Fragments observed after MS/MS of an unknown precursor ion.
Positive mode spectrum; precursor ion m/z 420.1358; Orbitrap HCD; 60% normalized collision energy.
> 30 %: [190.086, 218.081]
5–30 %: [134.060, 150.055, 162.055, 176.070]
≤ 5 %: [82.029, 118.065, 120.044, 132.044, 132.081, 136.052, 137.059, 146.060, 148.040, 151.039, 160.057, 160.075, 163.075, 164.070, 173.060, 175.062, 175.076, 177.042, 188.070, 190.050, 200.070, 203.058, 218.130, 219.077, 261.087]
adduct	[M+H]+
neutral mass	419.1293
precursor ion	C20H20F2N3O5+
fragments	218.081 C12H12NO3+, 190.086 C11H12NO2+, 176.070 C10H10NO2+, 162.055 C9H8NO2+, 150.055 C8H8NO2+
formula	C20H19F2N3O5
groups	lactam; urea; benzene ring
smiles	O=C(Nc1ccc(OC(F)F)cc1)NC1CC(=O)N(c2ccc3c(c2)OCCO3)C1
